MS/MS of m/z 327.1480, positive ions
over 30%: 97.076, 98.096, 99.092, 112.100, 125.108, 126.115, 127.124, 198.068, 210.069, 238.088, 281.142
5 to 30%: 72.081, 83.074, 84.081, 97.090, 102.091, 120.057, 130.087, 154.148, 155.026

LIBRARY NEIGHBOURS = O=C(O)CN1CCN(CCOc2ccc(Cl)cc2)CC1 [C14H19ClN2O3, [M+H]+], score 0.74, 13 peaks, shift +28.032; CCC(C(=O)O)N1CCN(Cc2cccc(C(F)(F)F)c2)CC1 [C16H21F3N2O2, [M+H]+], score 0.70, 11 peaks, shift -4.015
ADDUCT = [M+H]+
NEUTRAL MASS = 326.1397
FORMULA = C16H23ClN2O3
FRAGMENTS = 281.142 C15H22ClN2O+; 210.069 C11H13ClNO+; 127.124 C7H15N2+; 125.108 C7H13N2+; 98.096 C6H12N+
GROUPS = carboxylic acid; tertiary amine; benzene ring; piperazine; aryl chloride
SMILES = CCC(C(=O)O)N1CCN(CCOc2ccccc2Cl)CC1
INSTRUMENT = Bruker timsTOF Pro 2
COLLISION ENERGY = 40 eV
CCS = 174.6
